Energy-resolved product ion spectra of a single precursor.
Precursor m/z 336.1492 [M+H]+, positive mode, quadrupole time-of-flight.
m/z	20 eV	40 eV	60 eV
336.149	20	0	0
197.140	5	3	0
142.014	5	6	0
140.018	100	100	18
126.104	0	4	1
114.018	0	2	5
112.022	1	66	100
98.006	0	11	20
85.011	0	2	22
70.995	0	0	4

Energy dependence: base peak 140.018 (C6H6NOS+) at low CE -> 112.022 (C5H6NS+) at high CE.
fragments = 140.018 C6H6NOS+; 112.022 C5H6NS+; 98.006 C4H4NS+
formula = C15H21N5O2S
smiles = CC(C)c1n[nH]c(C2CN(C(=O)CCc3cscn3)CCO2)n1
